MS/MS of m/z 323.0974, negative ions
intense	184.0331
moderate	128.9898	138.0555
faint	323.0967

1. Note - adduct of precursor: [M-H]-
2. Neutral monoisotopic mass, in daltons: 324.1041
3. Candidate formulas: C12H19F2N2O4P (-1.2 ppm), C16H18ClFN2O2 (+1.8 ppm), C10H20ClF3N2O4 (-5.2 ppm), C10H13FN10S (+5.4 ppm), C14H20N4OS2 (-9.8 ppm); 61 CHNOPSFCl formulas within 10 ppm
4. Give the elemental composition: C16H18ClFN2O2
5. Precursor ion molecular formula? C16H17ClFN2O2-
6. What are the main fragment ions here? 184.0331 C9H8ClFN-, 138.0555 C7H8NO2-, 128.9898 C6H3ClF-
7. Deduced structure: c1(Cl)ccc(C2CC2NC(=O)NC2C=CC(CO)C2)cc1F
8. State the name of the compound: 3-[(1R,2S)-2-(4-chloro-3-fluorophenyl)cyclopropyl]-1-[(1S,4R)-4-(hydroxymethyl)cyclopent-2-en-1-yl]urea
9. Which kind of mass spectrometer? Bruker timsTOF Pro 2
10. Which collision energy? 20 eV
11. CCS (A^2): 181.4
